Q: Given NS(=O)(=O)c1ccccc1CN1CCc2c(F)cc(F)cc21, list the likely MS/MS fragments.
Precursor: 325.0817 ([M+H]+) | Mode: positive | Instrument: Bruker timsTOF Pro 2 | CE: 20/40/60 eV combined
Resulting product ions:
90.034 6
91.055 9
109.011 16
125.006 6
127.036 21
134.007 37
152.018 5
153.001 7
154.047 100
155.055 78
170.027 11
216.063 8
222.072 6
224.088 9
229.071 10
242.079 16
244.094 33
262.051 6
308.056 44
325.083 86
CCS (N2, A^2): 163.9
